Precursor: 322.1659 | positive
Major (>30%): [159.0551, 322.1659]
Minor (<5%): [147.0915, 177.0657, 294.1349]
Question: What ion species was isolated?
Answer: [M+H]+
Question: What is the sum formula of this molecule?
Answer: C18H19N5O
Question: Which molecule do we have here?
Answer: N-[1-(1-METHYL-1H-INDAZOLE-3-CARBONYL)PYRROLIDIN-3-YL]PYRIDIN-3-AMINE
Question: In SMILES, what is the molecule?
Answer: Cn1nc(C(=O)N2CCC(Nc3cccnc3)C2)c2ccccc21
Question: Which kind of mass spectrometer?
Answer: Orbitrap ID-X
Question: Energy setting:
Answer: NCE 20
